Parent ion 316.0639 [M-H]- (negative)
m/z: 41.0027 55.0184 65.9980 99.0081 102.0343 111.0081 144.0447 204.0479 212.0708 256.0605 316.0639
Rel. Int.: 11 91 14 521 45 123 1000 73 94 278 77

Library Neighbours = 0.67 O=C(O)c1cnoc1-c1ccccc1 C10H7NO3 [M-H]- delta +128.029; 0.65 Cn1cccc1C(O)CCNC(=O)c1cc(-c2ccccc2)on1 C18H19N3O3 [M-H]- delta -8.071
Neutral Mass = 317.0722
Formula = C16H15NO4S
Groups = carboxylic acid; lactam; ketone; thioether; benzene ring
Smiles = c1(C(=O)C2=C3SCCN3C(=O)C(CC(=O)O)C2)ccccc1
Instrument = Orbitrap ID-X
Collision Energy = stepped or merged NCE 20/30/60
